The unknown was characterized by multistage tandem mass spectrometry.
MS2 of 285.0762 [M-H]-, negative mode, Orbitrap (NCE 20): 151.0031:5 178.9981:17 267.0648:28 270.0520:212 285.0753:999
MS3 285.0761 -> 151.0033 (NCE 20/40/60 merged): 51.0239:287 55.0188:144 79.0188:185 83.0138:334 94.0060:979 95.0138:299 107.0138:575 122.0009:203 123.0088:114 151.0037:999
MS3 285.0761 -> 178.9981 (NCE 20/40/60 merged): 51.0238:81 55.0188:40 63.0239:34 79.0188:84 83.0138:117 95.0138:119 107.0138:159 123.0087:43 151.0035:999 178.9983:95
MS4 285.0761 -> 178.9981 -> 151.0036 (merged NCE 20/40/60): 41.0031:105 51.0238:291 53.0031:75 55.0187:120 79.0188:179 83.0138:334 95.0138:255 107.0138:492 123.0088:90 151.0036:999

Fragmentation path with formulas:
C16H13O5- -(C9H10O)-> C7H3O4-
C16H13O5- -(C8H10)-> C8H3O5- -(CO)-> C7H3O4-
{"formula": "C16H14O5", "class": "Flavonoids / O-methylated flavonoids", "name": "7-Hydroxy-6-methoxydihydroflavonol", "smiles": "COc1cc2c(cc1O)OC(c1ccccc1)C(O)C2=O", "main_family": "Rhytismataceae"}
